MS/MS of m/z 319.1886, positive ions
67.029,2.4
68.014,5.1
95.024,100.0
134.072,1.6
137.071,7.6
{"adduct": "[M+H]+", "candidate_formulas": "C20H27FS (-1.3 ppm), C15H22N6O2 (+2.8 ppm), C14H26N2O6 (+7.0 ppm), C10H20F2N10 (-8.6 ppm), C16H31O2PS (+9.7 ppm); 26 CHNOPSFCl formulas within 10 ppm", "formula": "C15H22N6O2", "precursor_ion": "C15H23N6O2+", "fragments": "137.071 C7H9N2O+; 95.024 C4H3N2O+", "smiles": "COC1CC(c2nc(C)n[nH]2)N(C(=O)c2cn(C(C)C)cn2)C1", "name": "5-[(2S,4R)-4-methoxy-1-[1-(propan-2-yl)-1H-imidazole-4-carbonyl]pyrrolidin-2-yl]-3-methyl-1H-1,2,4-triazole", "instrument": "Bruker timsTOF Pro 2", "collision_energy": "60 eV", "ccs": "177.9"}
